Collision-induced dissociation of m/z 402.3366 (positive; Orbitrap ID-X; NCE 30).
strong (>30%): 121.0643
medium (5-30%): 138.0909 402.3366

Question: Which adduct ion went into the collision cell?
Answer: [M+H]+
Question: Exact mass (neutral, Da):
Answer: 401.3294
Question: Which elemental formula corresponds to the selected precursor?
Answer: C26H44NO2+
Question: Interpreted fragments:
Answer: 138.0909 C8H12NO+, 121.0643 C8H9O+
Question: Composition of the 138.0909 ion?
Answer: C8H12NO+
Question: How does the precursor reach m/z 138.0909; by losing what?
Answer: C18H32O
Question: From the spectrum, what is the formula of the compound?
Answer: C26H43NO2
Question: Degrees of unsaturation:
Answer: 6
Question: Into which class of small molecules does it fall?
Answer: Benzenoids > Phenol ethers
Question: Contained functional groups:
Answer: amide, methoxy, benzene ring, long alkyl chain
Question: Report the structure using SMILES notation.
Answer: CCCCCCCCC=CCCCCCCCC(=O)NCc1cccc(OC)c1
Question: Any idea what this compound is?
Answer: (9Z)-N-[(3-Methoxyphenyl)methyl]-9-octadecenamide
